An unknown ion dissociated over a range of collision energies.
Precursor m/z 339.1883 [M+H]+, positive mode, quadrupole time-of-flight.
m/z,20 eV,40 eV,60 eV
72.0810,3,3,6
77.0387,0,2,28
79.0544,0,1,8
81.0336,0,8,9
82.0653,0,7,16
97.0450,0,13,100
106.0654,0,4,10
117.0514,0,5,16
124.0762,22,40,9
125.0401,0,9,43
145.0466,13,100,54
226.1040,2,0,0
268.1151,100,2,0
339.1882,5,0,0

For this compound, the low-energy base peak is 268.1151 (C14H16F2NO2+) and the high-energy base peak is 97.0450 (C6H6F+).
Major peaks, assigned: 268.1151 C14H16F2NO2+; 145.0466 C7H7F2O+; 125.0401 C7H6FO+; 124.0762 C7H10NO+; 117.0514 C6H7F2+; 97.0450 C6H6F+; 82.0653 C5H8N+; 77.0387 C6H5+
Which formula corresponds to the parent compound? C18H24F2N2O2
Candidate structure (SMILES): Cc1ccc(C(CNC(=O)C2C3CC(F)(F)CC32)N2CCCC2)o1
